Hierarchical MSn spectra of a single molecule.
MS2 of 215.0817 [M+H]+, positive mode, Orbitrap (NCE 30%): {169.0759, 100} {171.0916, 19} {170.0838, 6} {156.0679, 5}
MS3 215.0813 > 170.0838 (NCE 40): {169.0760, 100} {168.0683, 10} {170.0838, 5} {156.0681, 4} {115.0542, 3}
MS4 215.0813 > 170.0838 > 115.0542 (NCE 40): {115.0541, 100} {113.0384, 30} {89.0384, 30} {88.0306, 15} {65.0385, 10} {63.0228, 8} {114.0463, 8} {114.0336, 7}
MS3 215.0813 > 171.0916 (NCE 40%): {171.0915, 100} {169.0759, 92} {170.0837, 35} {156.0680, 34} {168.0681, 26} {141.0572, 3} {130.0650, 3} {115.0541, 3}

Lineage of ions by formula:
C12H11N2O2+ -(CHO2)-> C11H10N2+
C12H11N2O2+ -(CO2)-> C11H11N2+
What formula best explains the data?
C12H10N2O2
Structural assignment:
O=C(O)c1nc2ccccc2nc1C1CC1
Proposed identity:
3-cyclopropylquinoxaline-2-carboxylic acid
